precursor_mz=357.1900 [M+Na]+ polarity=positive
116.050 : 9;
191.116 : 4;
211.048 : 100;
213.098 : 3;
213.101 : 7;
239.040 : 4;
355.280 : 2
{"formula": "C17H26N4O3", "smiles": "CC(C)CNC(=O)NC(=O)CNC(C(=O)N(C)C)c1ccccc1", "instrument": "Bruker timsTOF Pro 2", "collision_energy": "40 eV", "ccs": "193.5"}
